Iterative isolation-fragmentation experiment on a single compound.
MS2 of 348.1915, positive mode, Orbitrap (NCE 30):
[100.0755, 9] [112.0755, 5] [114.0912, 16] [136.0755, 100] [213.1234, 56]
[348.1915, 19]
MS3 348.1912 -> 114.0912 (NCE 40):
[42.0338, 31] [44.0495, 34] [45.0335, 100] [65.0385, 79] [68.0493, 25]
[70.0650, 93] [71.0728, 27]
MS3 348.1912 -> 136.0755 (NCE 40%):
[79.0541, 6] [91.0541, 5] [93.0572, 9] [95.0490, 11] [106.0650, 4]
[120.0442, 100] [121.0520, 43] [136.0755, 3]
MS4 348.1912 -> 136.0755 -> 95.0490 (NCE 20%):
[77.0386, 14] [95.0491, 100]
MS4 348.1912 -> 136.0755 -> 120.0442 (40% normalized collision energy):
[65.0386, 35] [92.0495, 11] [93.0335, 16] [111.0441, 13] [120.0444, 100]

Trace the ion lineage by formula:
C18H26N3O4+ -(C12H14N2O3)-> C6H12NO+
C18H26N3O4+ -(C10H16N2O3)-> C8H10NO+ -(C2H3N)-> C6H7O+
C18H26N3O4+ -(C10H16N2O3)-> C8H10NO+ -(CH4)-> C7H6NO+
- Selected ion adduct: [M+H]+
- What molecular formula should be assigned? C18H25N3O4
- Molecular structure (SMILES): COc1ccccc1N1CC(C(=O)NCC2CN(C)CCO2)CC1=O
